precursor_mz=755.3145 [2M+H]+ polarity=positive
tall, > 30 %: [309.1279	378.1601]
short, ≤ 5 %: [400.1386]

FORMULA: C17H23N5O3S
RDBE: 9
INSTRUMENT: Bruker timsTOF Pro 2
COLLISION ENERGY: stepped 20/40/60 eV
CCS: 259.4
